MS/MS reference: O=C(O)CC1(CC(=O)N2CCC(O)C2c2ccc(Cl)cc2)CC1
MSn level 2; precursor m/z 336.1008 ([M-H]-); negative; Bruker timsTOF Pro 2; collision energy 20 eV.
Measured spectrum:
Strong (> 30 %): 280.075 [C14H15ClNO3-] | Medium (5–30 %): 336.102 [C17H19ClNO4-]	236.086 [C13H15ClNO-]	262.064 [C14H13ClNO2-] | Weak (≤ 5 %): 139.039 [C7H7O3-]
Ion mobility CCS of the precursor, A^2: 177.0
